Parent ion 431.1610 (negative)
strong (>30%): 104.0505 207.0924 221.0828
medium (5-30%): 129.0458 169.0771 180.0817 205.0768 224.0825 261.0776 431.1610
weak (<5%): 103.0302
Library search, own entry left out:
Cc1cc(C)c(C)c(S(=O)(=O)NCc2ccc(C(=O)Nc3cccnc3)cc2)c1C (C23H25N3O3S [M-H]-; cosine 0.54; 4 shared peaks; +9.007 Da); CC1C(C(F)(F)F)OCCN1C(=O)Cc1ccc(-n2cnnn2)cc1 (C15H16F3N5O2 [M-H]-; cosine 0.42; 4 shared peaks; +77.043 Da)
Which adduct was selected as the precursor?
[M-H]-
Possible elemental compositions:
C18H34Cl2O7 (+0.3 ppm), C12H27Cl2FN10O2 (+0.7 ppm), C18H29F5N2S2 (-2.2 ppm), C26H20N6O (-3.7 ppm); 94 CHNOPSFCl formulas within 5 ppm
Top-ranked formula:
C26H20N6O
Major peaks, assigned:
261.0776 C15H9N4O-; 221.0828 C13H9N4-; 169.0771 C11H9N2-; 129.0458 C8H5N2-; 103.0302 C6H3N2-
Output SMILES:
O=C(Cn1nnc(-c2ccncc2)c1-c1ccccc1)Nc1ccc(-c2ccccc2)cn1
What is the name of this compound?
IWP-O1
Which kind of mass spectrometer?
Orbitrap ID-X
CE:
30% (normalized)
